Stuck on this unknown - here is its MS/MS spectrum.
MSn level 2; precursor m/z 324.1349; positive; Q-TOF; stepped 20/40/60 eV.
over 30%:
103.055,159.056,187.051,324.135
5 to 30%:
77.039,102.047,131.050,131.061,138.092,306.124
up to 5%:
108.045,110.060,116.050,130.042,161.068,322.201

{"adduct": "[M+H]+", "formula": "C18H17N3O3", "smiles": "[nH]1nc(CC(=O)Nc2ccc(OCC)cc2)c2ccccc2c1=O"}
